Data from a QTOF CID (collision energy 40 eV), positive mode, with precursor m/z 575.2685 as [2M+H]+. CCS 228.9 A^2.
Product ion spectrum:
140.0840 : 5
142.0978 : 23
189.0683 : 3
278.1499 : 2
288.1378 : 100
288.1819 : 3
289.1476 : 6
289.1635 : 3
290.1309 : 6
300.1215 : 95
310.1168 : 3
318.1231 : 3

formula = C12H21N3O3S
smiles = CC1CC(CS(=O)(=O)N2CCN3C(=O)NCC3C2)C1
name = 7-[(3-methylcyclobutyl)methanesulfonyl]-octahydroimidazo[1,5-a]pyrazin-3-one
